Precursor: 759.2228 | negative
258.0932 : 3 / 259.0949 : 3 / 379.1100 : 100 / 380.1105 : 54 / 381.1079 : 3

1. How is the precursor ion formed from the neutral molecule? [2M-H]-
2. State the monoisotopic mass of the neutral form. 380.1154
3. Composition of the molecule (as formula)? C16H20N4O5S
4. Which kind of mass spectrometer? Bruker timsTOF Pro 2
5. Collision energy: 40 eV
6. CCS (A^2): 269.8
